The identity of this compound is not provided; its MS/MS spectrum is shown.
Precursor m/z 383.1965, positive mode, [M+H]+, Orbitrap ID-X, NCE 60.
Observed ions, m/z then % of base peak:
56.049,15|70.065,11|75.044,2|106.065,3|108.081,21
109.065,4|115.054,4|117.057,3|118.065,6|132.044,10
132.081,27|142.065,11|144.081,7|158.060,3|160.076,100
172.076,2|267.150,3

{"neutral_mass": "382.1893", "fragments": "160.076 C10H10NO+; 132.081 C9H10N+; 108.081 C7H10N+", "formula": "C22H26N2O4", "smiles": "C=CC1CN2CCC3(C(=O)Nc4ccccc43)C2CC1C(=COC)C(=O)OC", "main_genus": "Uncaria"}
